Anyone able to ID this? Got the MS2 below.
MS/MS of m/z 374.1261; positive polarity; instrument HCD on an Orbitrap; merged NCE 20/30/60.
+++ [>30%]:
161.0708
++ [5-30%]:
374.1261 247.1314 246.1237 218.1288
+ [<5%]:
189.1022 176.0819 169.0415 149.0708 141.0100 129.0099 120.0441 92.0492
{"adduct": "[M+H]+", "formula": "C19H20ClN3O3", "rdbe": "11", "smiles": "Cn1nc(CNC(=O)C(C)(C)Oc2ccc(Cl)cc2)cc1-c1ccco1"}
